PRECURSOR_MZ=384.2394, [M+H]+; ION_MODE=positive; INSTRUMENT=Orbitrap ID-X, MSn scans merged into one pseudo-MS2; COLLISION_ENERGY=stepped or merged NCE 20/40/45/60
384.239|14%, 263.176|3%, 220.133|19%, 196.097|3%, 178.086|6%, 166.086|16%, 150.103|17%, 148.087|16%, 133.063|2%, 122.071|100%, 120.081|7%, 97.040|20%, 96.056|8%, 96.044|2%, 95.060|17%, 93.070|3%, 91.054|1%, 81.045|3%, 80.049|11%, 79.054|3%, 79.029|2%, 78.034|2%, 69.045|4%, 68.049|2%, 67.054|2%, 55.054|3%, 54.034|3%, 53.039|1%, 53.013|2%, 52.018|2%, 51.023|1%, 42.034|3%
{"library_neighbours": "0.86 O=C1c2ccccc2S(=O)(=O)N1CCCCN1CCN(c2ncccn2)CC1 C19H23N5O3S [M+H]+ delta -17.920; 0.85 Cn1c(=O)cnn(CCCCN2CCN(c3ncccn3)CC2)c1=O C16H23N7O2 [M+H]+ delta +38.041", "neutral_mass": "383.2321", "formula": "C21H29N5O2", "class": "Piperazines", "smiles": "O=C1C2C3CCC(C3)C2C(=O)N1CCCCN1CCN(c2ncccn2)CC1", "name": "Tandospirone"}
